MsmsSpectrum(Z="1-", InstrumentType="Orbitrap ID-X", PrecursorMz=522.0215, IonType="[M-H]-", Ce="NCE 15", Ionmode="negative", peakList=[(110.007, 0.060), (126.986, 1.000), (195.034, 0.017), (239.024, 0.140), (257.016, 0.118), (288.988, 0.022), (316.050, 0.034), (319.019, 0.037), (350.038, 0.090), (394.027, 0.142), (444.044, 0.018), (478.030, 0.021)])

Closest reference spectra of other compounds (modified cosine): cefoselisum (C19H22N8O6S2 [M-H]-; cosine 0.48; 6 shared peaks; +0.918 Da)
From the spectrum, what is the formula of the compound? C19H17N5O7S3
Peak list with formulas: 394.027 C14H12N5O5S2-; 126.986 C5H3O2S-; 110.007 C5H4NS-
Enter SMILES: CON=C(C(=O)NC1C(=O)N2C(C(=O)O)=C(CSC(=O)c3ccco3)CSC12)c1csc(N)n1
Identity: Ceftiofur
